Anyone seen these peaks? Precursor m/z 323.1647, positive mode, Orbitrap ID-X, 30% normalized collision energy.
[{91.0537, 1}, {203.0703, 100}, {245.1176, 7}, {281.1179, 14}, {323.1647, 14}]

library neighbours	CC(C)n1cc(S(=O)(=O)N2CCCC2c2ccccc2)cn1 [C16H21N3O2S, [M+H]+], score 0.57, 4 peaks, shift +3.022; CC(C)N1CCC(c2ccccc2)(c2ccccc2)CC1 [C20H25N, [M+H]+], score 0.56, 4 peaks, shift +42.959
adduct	[M+H]+
candidate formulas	C12H24FN4O3P (+1.3 ppm), C21H22O3 (+1.6 ppm), C15H23N4O2P (+4.8 ppm); 18 CHNOPSFCl formulas within 5 ppm
formula	C21H22O3
precursor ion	C21H23O3+
fragments	281.1179 C18H17O3+, 245.1176 C15H17O3+, 203.0703 C12H11O3+
groups	benzene ring
smiles	Cc1c(Cc2ccccc2)c(=O)oc2c(C)c(OC(C)C)ccc12
